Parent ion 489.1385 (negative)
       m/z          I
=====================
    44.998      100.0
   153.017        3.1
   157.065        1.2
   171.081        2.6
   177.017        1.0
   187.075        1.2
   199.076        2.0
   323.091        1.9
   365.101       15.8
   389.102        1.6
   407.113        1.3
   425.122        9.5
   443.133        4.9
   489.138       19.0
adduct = [M+HCOO]-
formula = C24H25FO5S
precursor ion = C25H26FO7S-
groups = alcohol; benzene ring; thiophene; aryl fluoride
name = Canagliflozin
smiles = Cc1ccc(C2OC(CO)C(O)C(O)C2O)cc1Cc1ccc(-c2ccc(F)cc2)s1
instrument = Orbitrap ID-X
collision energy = NCE 15/20/60 merged
